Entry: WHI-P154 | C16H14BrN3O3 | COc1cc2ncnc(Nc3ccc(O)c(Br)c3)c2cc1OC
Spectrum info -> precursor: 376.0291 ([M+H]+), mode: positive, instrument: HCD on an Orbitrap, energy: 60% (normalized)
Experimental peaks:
strong (>30%): 281.0799 [C15H11N3O3+] 332.0031 [C14H11BrN3O2+] 359.9980 [C15H11BrN3O3+]
medium (5-30%): 190.0610 [C9H8N3O2+] 251.1053 [C15H13N3O+] 252.0769 [C14H10N3O2+] 253.0846 266.0925 [C15H12N3O2+] 280.0720 [C15H10N3O3+] 282.0876 [C15H12N3O3+] 296.1034 [C16H14N3O3+] 301.9928 [C13H9BrN3O+] 315.0005 330.9952 361.0054 [C15H12BrN3O3+] 376.0296 [C16H15BrN3O3+]
